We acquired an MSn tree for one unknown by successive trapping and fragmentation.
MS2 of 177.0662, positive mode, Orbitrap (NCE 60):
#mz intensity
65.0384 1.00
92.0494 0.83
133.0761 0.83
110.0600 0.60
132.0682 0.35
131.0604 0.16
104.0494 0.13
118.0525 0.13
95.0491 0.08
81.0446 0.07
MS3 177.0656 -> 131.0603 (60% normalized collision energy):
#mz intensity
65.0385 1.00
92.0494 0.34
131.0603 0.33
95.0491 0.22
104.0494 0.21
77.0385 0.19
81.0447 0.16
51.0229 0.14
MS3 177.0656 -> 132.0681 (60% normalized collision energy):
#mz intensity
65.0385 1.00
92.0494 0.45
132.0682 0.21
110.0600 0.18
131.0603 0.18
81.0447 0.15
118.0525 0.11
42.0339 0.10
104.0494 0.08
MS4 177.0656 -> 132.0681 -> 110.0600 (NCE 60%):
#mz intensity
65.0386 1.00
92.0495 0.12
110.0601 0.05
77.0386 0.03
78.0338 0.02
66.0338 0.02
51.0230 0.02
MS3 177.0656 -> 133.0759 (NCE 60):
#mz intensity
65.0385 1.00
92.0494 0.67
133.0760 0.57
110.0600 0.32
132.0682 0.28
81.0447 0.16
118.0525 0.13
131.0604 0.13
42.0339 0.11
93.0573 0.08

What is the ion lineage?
C9H9N2O2+ -(CH2O2)-> C8H7N2+
C9H9N2O2+ -(CHO2)-> C8H8N2+
C9H9N2O2+ -(CO2)-> C8H9N2+
adduct	[M+H]+
formula	C9H8N2O2
smiles	Cc1cccc2ncc(C(=O)O)n12
